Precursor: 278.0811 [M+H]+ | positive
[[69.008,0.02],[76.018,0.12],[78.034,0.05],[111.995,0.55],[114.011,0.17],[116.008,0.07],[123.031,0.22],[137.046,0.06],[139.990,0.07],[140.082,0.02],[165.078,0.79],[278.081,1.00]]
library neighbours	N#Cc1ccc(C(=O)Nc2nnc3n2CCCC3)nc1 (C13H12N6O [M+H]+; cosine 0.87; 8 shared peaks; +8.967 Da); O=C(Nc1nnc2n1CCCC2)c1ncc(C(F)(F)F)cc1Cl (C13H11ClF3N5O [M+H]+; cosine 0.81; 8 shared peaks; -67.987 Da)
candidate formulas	C12H12ClN5O (+2.8 ppm), C11H17Cl2N3O (-3.8 ppm), C12H11F4NO2 (+4.4 ppm), C9H16ClN5OS (-9.3 ppm), C13H7N7O (+9.4 ppm); 38 CHNOPSFCl formulas within 10 ppm
formula	C12H12ClN5O
precursor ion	C12H13ClN5O+
fragments	165.078 C7H9N4O+, 139.990 C6H3ClNO+, 137.046 C5H5N4O+, 123.031 C4H3N4O+, 114.011 C5H5ClN+, 111.995 C5H3ClN+, 78.034 C5H4N+, 76.018 C5H2N+
rdbe	9
groups	amide, pyridine, aryl chloride
smiles	O=C(Nc1nnc2n1CCCC2)c1ccc(Cl)cn1
instrument	Bruker timsTOF Pro 2
collision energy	stepped 20/40/60 eV
ccs	160.2
